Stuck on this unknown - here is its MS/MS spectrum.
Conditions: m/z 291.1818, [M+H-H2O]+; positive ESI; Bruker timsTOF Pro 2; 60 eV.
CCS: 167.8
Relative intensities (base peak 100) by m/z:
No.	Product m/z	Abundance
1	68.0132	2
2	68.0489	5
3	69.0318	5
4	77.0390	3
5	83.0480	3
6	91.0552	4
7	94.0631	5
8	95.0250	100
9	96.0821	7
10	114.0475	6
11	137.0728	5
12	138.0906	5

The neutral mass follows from [M+H-H2O]+ as 291.1818 + 17.0033 = 308.1851 Da.
15 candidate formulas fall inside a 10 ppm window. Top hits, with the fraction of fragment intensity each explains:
C15H24N4O3 +0.8 ppm, 100%
C12H25FN4O4 -2.9 ppm, 98%
C9H25N8O2P +4.2 ppm, 100%
C13H29N2O4P -4.6 ppm, 95%
Equal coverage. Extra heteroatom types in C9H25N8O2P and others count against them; C15H24N4O3 stands (+0.8 ppm, RDBE 6).
Assigned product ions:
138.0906 C8H12NO+, loss of C7H11N3O
137.0728 C7H9N2O+, loss of C8H14N2O
96.0821 C6H10N+, loss of C9H13N3O2
95.0250 C4H3N2O+, loss of C11H20N2O
68.0489 C4H6N+, loss of C11H17N3O2
Substructure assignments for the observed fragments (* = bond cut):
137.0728 *C(=O)c1cn(C(C)C)cn1
95.0250 *C(=O)c1cn(*)cn1
The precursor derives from 2-{3-hydroxy-1-[1-(propan-2-yl)-1H-imidazole-4-carbonyl]piperidin-3-yl}-N-methylacetamide (C15H24N4O3), SMILES CNC(=O)CC1(O)CCCN(C(=O)c2cn(C(C)C)cn2)C1.
Because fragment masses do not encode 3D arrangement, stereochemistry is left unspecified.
